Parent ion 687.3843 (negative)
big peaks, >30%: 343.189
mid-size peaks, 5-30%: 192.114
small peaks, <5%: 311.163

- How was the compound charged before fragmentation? [2M-H]-
- Anyone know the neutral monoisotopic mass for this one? 344.1961
- Identify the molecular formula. C17H24N6O2
- Parent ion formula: C34H47N12O4-
- Deduced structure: n1cnc(C2CC(OC)CN2C(=O)c2cc(C3CCCCC3)n[nH]2)[nH]1
- Instrument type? Bruker timsTOF Pro 2
- CE: stepped 20/40/60 eV
- CCS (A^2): 268.5
